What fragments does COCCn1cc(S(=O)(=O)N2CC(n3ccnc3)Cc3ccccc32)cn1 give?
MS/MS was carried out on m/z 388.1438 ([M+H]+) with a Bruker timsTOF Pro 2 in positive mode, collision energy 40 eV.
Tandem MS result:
130.0656 (100) 189.0334 (30) 169.0766 (13) 170.0830 (7) 173.0383 (6) 159.0226 (3) 191.0485 (3) 130.9916 (3) 114.9961 (2) 95.0608 (2)
Ion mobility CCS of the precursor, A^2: 182.4
